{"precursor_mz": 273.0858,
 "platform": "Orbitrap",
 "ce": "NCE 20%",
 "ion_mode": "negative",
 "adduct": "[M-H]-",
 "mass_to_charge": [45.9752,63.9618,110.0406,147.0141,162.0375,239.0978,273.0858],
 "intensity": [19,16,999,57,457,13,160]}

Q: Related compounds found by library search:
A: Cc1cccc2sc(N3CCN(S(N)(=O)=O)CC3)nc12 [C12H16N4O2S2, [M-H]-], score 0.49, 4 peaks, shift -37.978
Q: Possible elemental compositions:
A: C8H19ClN2O6 (-0.3 ppm), C13H17F2O2P (-1.3 ppm), C10H10N8O2 (+1.5 ppm), C15H15FN2S (-3.4 ppm); 15 CHNOPSFCl formulas within 5 ppm
Q: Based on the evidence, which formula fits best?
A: C15H15FN2S
Q: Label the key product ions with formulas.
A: 162.0375 C9H8NS-; 147.0141 C8H5NS-; 110.0406 C6H5FN-
Q: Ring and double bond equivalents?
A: 9
Q: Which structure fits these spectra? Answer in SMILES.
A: c1cc(NC(=S)NC(C)c2ccccc2)ccc1F
